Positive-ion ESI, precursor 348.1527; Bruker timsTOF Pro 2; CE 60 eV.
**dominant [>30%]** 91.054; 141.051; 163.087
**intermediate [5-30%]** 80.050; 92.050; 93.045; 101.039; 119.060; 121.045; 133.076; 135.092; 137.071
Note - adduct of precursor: [M+H]+
Which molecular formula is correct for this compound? C18H19F2N3O2
PRECURSOR_FORMULA: C18H20F2N3O2+
Which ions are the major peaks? 163.087 C9H11N2O+; 141.051 C8H7F2+; 91.054 C7H7+
Is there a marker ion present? 91.054 = benzyl/tropylium
Putative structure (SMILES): O=C(NCc1ccc(C(F)F)cc1)c1cc(N2CCOCC2)ccn1
